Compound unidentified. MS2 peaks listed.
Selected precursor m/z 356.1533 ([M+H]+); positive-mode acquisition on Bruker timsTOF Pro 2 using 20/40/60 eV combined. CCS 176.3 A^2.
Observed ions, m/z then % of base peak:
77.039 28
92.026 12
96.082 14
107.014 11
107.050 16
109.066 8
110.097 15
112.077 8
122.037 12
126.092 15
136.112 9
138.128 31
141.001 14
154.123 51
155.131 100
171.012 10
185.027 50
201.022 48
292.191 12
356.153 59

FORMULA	C17H25NO5S
SMILES	c1ccc(OC)c(S(=O)(=O)N2CC(C)(C)OC3CCCC32)c1OC
